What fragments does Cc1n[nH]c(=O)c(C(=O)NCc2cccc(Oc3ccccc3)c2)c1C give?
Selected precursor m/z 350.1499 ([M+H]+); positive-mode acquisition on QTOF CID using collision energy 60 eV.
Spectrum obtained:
77.0388 339, 89.0386 104, 90.0461 72, 115.0543 620, 127.0544 577, 128.0620 554, 129.0700 555, 139.0549 143, 140.0616 87, 144.0566 66, 152.0623 262, 153.0702 999, 154.0773 562, 155.0856 479, 164.0617 85, 165.0701 682, 168.0573 928, 181.0654 509, 182.0725 475, 183.0801 442
CCS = 188.0
